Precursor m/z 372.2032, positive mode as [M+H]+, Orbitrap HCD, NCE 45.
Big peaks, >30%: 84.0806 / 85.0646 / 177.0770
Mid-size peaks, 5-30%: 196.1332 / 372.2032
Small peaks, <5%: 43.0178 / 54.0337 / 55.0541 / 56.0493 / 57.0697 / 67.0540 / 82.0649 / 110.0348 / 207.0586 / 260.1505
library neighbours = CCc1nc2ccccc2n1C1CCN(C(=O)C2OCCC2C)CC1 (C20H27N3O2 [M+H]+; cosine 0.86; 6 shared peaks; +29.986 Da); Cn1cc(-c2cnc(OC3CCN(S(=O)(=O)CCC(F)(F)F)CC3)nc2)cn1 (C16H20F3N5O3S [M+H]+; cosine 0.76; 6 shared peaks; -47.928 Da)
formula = C19H25N5O3
fragments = 196.1332 C11H18NO2+; 177.0770 C8H9N4O+; 85.0646 C5H9O+; 84.0806 C5H10N+; 67.0540 C5H7+; 56.0493 C3H6N+
smiles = O=C(C1CCCCO1)N1CCC(COc2ccc3nnc(C4CC4)n3n2)C1
